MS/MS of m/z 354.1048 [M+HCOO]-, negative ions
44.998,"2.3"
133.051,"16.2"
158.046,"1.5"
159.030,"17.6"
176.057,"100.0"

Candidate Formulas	C9H19ClF3N3O3 (-0.3 ppm), C12H15N5O5 (-2.3 ppm), C11H18F2N3O3P (+3.9 ppm); 18 CHNOPSFCl formulas within 5 ppm
Formula	C12H15N5O5
Precursor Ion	C13H16N5O7-
Np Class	Carbohydrates; Nucleosides; Purine nucleos(t)ides
Name	sangivamycin
Smiles	NC(=O)c1cn(C2OC(CO)C(O)C2O)c2ncnc(N)c12
Instrument	Orbitrap ID-X
Collision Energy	60% (normalized)
